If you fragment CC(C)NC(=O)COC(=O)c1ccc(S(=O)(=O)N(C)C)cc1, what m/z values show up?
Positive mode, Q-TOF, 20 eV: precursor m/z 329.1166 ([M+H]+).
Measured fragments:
Peak m/z | RelativeIntensity | ion
148.0761 | 7 | 
212.0382 | 100 | C9H10NO3S+
214.0346 | 6 | 
270.0432 | 3 | C11H12NO5S+
CCS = 184.4
